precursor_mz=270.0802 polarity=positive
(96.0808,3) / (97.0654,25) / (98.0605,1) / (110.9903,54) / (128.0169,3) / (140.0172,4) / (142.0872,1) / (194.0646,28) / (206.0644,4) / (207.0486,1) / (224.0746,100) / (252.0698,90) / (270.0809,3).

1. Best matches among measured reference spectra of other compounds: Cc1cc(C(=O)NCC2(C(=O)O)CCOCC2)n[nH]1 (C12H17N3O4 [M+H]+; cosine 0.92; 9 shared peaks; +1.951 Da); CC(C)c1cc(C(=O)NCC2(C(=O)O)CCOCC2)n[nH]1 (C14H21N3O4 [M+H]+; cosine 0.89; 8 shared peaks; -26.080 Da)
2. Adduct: [M+H]+
3. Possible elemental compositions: C12H13ClFN3O (-0.7 ppm), C12H15NO4S (+2.8 ppm), C10H17F2NOS2 (+3.6 ppm), C9H14ClF2N3O2 (-5.0 ppm); 22 CHNOPSFCl formulas within 10 ppm
4. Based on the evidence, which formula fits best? C12H15NO4S
5. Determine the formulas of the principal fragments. 252.0698 C12H14NO3S+, 224.0746 C11H14NO2S+, 194.0646 C10H12NOS+, 110.9903 C5H3OS+, 97.0654 C6H9O+
6. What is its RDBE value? 6
7. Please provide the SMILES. O=C(NCC1(C(=O)O)CCOCC1)c1ccsc1
8. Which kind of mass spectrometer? Bruker timsTOF Pro 2
9. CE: 20 eV
